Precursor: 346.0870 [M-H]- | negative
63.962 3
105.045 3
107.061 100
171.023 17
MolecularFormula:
C16H17N3O4S
Loss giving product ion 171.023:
C10H9NO2
RDBE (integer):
10
Translate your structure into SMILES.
O=C(O)C1CCN(S(=O)(=O)c2cnc3n2CCC3)c2ccccc21
Instrument:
Bruker timsTOF Pro 2
Which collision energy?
60 eV
Collision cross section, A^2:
193.0
